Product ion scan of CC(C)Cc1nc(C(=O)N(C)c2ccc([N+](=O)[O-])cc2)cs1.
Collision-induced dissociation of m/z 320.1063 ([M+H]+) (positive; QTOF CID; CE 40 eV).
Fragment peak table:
82.0662 21
84.9755 22
99.0269 61
140.0536 90 C7H10NS+
150.0383 30 C8H8NS+
168.0488 999 C8H10NOS+
186.0593 32
Ion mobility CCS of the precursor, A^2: 177.7
